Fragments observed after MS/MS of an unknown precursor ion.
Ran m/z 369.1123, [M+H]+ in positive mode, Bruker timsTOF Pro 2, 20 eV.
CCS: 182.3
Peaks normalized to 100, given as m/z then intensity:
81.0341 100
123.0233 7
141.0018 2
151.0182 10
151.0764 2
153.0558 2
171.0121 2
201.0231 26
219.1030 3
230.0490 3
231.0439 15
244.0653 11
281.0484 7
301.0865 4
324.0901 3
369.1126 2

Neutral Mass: 368.1042
Precursor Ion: C16H21N2O6S+
Formula: C16H20N2O6S
Rdbe: 8
Groups: amide, methoxy, sulfonamide, benzene ring, furan
Name: N-[(furan-2-yl)methyl]-2-(N-methyl-2,6-dimethoxybenzenesulfonamido)acetamide
Smiles: COc1cccc(OC)c1S(=O)(=O)N(C)CC(=O)NCc1ccco1
